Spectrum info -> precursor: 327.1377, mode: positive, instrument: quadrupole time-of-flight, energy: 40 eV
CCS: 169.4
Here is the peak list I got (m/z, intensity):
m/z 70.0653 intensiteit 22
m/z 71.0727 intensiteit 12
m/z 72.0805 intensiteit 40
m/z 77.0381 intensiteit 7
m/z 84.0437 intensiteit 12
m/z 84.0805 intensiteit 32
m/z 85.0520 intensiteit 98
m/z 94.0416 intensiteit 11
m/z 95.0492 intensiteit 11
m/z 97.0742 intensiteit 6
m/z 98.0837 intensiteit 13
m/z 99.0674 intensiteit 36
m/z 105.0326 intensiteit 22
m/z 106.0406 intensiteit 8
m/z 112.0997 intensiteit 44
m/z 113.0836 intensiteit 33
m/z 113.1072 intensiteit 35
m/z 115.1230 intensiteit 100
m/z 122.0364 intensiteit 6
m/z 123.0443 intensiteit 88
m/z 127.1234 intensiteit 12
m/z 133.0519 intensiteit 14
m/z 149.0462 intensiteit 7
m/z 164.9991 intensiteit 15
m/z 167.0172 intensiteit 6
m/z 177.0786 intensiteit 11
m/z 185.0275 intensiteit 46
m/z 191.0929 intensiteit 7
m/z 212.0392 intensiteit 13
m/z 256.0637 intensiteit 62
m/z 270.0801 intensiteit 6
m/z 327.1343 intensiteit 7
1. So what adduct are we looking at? [M+H]+
2. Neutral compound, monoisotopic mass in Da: 326.1300
3. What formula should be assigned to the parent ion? C15H23N2O4S+
4. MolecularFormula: C15H22N2O4S
5. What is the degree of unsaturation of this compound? 6
6. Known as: 1-(2,4-dimethylpiperazin-1-yl)-2-(3-methanesulfonylphenoxy)ethan-1-one
7. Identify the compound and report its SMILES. CC1CN(C)CCN1C(=O)COc1cccc(S(C)(=O)=O)c1
